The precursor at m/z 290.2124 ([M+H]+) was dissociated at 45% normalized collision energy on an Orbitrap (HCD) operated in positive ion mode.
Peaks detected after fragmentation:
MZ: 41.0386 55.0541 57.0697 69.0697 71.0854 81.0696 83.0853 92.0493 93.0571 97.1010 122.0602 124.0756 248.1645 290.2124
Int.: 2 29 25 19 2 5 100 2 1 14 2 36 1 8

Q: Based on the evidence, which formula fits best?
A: C18H27NO2
Q: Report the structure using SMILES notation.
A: COc1ccc(NC(=O)C2CC(C)CCC2C(C)C)cc1
